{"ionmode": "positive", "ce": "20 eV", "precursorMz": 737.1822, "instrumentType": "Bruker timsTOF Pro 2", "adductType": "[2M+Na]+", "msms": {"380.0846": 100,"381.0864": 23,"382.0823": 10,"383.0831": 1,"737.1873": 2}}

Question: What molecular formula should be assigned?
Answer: C18H16FN3O2S
Question: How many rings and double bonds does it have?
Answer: 12
